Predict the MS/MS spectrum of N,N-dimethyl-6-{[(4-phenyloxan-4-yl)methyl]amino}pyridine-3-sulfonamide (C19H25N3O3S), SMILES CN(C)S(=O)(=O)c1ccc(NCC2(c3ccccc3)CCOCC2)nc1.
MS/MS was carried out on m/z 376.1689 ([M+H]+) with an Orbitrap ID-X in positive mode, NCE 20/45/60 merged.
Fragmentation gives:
91.0540:100 117.0696:11 129.0697:58 131.0853:18 157.0065:23 157.1010:10 202.0643:25 376.1679:87
